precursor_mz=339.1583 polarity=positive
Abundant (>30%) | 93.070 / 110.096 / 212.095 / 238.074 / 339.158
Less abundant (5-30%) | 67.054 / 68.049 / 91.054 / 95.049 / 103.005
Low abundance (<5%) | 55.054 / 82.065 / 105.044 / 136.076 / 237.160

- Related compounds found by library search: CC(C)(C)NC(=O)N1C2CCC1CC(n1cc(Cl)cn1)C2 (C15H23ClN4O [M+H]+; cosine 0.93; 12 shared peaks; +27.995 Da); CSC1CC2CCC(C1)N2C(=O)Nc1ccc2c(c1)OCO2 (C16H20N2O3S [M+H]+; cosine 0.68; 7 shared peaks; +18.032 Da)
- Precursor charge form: [M+H]+
- What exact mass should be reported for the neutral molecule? 338.1510
- What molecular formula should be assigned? C16H23ClN4O2
- State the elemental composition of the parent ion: C16H24ClN4O2+
- Label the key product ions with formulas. 238.074 C11H13ClN3O+; 212.095 C10H15ClN3+; 110.096 C7H12N+
- Assigned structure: O=C(NC1CCOCC1)N1C2CCC1CC(n1cc(Cl)cn1)C2
- What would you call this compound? 3-(4-chloro-1H-pyrazol-1-yl)-N-(oxan-4-yl)-8-azabicyclo[3.2.1]octane-8-carboxamide
- Instrument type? Orbitrap ID-X
- Energy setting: stepped or merged NCE 20/30/60
